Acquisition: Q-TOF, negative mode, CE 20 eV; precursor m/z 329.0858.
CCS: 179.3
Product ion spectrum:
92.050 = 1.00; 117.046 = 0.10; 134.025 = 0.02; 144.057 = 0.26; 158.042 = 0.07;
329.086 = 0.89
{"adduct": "[M-H]-", "fragments": "158.042 C7H6F2NO-; 144.057 C8H6N3-; 92.050 C6H6N-", "formula": "C16H12F2N4O2", "rdbe": "12", "groups": "amide; benzene ring", "smiles": "O=C(Nc1ccc(OC(F)F)cc1)c1cnn(-c2ccccc2)n1"}
